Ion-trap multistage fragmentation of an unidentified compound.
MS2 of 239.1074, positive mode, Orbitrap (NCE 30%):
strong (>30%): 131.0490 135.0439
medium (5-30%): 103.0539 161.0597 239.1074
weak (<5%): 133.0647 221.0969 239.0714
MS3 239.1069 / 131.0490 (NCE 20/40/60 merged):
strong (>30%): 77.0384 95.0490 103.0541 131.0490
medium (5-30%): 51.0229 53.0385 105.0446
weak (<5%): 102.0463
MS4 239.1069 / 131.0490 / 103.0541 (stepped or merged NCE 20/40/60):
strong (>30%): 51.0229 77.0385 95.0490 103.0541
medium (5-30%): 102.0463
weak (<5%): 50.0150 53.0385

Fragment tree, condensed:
C16H15O2+, minus C7H8O gives C9H7O+, minus CO gives C8H7+
Question: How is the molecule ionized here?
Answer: [M+H]+
Question: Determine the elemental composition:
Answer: C16H14O2
Question: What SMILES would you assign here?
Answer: c1ccccc1C=CC(=O)c1ccc(OC)cc1
Question: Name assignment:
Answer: 4'-Methoxychalcone
